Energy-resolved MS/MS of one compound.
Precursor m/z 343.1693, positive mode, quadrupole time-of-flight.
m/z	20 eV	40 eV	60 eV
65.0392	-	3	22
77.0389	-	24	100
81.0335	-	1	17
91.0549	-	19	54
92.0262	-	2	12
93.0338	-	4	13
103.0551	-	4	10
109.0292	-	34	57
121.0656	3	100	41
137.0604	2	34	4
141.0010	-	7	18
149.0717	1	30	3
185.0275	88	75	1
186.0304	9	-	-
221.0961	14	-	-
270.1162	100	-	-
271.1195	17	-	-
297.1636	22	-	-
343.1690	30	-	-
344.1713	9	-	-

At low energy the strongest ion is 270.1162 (C13H20NO3S+), but at high energy 77.0389 (C6H5+) outgrows it.
Q: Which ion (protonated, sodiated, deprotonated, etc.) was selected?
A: [M+H]+
Q: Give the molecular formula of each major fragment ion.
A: 297.1636 C15H25N2O2S+, 270.1162 C13H20NO3S+, 185.0275 C8H9O3S+, 141.0010 C6H5O2S+, 121.0656 C8H9O+, 103.0551 C8H7+, 93.0338 C6H5O+, 92.0262 C6H4O+
Q: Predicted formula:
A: C16H26N2O4S
Q: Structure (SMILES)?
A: CC(C)CC(NS(=O)(=O)c1ccc(OCC)cc1)C(=O)N(C)C
